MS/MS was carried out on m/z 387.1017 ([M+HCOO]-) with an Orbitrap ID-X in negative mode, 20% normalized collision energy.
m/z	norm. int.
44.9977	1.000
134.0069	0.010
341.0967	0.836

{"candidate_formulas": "C18H18N2O3S (-0.9 ppm), C14H22F3O2PS (+1.4 ppm), C14H21ClF2O5 (-3.1 ppm), C10H17ClF6N4 (-3.2 ppm), C11H24ClN4O2PS (-3.3 ppm); 44 CHNOPSFCl formulas within 5 ppm", "formula": "C18H18N2O3S", "fragments": "341.0967 C18H17N2O3S-", "groups": "amide; methoxy; benzene ring; thiazole", "smiles": "COc1ccc(C(C)NC(=O)c2ccc3ncsc3c2)cc1OC"}
